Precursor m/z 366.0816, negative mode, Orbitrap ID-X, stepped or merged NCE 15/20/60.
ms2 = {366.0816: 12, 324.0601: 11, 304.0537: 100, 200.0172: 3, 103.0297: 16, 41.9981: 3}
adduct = [M-H]-
formula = C18H14FN5OS
smiles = CC1(c2cc(NC(=O)c3ccc(C#N)cn3)ccc2F)C=CSC(N)=N1
name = Atabecestat
